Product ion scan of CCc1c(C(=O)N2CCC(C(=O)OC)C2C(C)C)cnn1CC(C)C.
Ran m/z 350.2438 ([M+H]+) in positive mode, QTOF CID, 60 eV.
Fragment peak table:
strong (>30%): 123.0561 [C6H7N2O+]
medium (5-30%): 108.0327 95.0615 [C5H7N2+]
weak (<5%): 179.1191 [C10H15N2O+]
